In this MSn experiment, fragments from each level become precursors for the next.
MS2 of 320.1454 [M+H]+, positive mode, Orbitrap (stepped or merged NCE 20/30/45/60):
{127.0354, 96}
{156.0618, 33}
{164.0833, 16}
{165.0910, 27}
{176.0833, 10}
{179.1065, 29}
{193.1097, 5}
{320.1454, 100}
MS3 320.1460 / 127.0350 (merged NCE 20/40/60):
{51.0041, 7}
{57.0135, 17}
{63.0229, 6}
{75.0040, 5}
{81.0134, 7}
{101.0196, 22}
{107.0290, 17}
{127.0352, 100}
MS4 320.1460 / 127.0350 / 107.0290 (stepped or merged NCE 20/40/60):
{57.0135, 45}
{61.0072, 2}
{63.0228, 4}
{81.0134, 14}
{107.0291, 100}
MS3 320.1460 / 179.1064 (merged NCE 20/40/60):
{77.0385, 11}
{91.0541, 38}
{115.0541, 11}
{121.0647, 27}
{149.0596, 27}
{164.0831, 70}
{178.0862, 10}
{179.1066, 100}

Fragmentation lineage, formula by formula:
C18H20F2NO2+, minus C11H15NO2 gives C7H5F2+, minus FH gives C7H4F+
C18H20F2NO2+, minus C7H5F2N gives C11H15O2+
Formula: C18H19F2NO2
Smiles: COc1cc2c(cc1OC)CN(Cc1cc(F)cc(F)c1)CC2
Name: 2-[(3,5-difluorophenyl)methyl]-6,7-dimethoxy-1,2,3,4-tetrahydroisoquinoline
